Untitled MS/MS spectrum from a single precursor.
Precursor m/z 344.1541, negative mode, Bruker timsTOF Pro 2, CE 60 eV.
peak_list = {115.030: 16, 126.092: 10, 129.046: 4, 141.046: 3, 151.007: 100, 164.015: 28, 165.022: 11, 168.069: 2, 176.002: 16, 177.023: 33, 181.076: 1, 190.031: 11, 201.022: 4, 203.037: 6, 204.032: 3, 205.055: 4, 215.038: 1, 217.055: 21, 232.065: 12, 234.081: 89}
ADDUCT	[M-H]-
PRECURSOR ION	C19H23ClN3O-
FRAGMENTS	234.081 C12H13ClN3-, 217.055 C12H10ClN2-, 177.023 C9H6ClN2-, 176.002 C8H3ClN3-, 151.007 C7H4ClN2-
FORMULA	C19H24ClN3O
SMILES	O=C(C1CCCCC1)N1CCCCC1c1nc2cc(Cl)ccc2[nH]1
